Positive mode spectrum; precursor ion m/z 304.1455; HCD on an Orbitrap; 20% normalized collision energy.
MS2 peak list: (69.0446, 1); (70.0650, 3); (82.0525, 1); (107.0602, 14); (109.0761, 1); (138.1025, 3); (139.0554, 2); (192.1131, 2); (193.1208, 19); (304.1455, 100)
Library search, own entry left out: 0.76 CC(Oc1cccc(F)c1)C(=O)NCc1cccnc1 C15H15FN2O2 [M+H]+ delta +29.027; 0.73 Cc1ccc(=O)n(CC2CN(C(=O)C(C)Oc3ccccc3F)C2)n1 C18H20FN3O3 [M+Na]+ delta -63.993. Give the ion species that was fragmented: [M+H]+. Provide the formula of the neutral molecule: C16H18FN3O2. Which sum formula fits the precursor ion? C16H19FN3O2+. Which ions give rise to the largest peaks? 193.1208 C10H15N3O+, 107.0602 C6H7N2+. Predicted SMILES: CC(Oc1ccccc1F)C(=O)N1CC(Cn2ccnc2)C1.
